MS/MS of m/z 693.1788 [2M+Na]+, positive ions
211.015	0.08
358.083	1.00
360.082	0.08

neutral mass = 335.0940
formula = C15H17N3O4S
fragments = 358.083 C15H17N3NaO4S+
smiles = o1c(Cc2cccc(OC)c2)nnc1SCCN1CCOC1=O
instrument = Bruker timsTOF Pro 2
collision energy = 40 eV
ccs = 244.7
